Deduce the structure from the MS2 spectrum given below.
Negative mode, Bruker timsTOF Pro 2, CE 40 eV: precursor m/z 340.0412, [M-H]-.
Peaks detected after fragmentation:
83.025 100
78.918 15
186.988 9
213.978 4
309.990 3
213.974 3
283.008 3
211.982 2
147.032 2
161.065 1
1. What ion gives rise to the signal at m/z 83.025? C3H3N2O-
2. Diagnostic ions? 78.918 = bromide
3. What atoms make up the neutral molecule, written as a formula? C12H16BrN5O2
4. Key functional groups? amide; pyrazole; aryl bromide
5. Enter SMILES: Cc1nc(CN(C)C(=O)c2[nH]nc(C(C)C)c2Br)no1
6. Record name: 4-bromo-N-methyl-N-[(5-methyl-1,2,4-oxadiazol-3-yl)methyl]-3-(propan-2-yl)-1H-pyrazole-5-carboxamide
